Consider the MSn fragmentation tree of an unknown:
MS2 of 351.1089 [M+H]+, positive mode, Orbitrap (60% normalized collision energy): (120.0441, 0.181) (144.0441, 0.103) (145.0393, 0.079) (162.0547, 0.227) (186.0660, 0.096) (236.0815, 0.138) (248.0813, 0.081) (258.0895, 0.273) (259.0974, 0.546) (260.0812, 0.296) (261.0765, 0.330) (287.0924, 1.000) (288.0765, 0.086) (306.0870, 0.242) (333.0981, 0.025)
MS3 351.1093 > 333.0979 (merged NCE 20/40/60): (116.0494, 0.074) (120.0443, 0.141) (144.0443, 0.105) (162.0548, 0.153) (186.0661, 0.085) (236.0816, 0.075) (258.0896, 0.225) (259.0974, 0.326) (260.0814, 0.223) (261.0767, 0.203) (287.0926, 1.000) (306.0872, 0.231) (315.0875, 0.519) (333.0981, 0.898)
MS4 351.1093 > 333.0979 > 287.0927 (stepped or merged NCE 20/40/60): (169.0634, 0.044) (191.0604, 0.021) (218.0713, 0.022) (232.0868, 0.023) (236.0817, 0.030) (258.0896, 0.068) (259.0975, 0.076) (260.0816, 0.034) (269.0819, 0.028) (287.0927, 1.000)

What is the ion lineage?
C18H15N4O4+ -(H2O)-> C18H13N4O3+ -(CH2O2)-> C17H11N4O+
formula	C18H14N4O4
class	Benzoic acids and derivatives
name	Bisanilinopyrimidine, 3q
smiles	c1ccc(C(=O)O)cc1Nc1nccc(Nc2ccccc2C(=O)O)n1
